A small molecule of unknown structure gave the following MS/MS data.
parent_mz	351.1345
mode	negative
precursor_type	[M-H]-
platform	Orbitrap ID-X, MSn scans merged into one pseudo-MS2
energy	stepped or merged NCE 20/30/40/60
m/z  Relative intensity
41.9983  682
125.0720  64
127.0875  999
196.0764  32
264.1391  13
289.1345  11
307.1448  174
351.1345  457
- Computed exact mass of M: 352.1423
- Precursor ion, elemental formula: C20H19N2O4-
- Which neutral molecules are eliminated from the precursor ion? CO2 (carbon dioxide) to 307.1448
- Can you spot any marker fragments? 41.9983 = cyanate
- Elemental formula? C20H20N2O4
- Total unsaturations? 12
- Deduced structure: C1CC(C(N)=O)CCN1C(=O)c1ccccc1-c1ccccc1C(=O)O
- State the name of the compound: 2'-(4-carbamoylpiperidine-1-carbonyl)-[1,1'-biphenyl]-2-carboxylic acid
